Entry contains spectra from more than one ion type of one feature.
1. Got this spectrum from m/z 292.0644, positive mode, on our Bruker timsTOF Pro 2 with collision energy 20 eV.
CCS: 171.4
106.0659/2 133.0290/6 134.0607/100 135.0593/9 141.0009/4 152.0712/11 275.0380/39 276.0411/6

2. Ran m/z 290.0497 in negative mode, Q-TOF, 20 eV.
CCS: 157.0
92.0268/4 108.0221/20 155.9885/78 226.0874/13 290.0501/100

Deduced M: 291.0571 from 292.0644 as [M+H]+; 291.0570 from 290.0497 as [M-H]-.
FORMULA: C14H13NO4S
FRAGMENTS: from the [M-H]- precursor, 155.9885 C6H4O3S-; 92.0268 C6H4O-
SMILES: NC(=O)c1cccc(CS(=O)(=O)c2ccc(O)cc2)c1
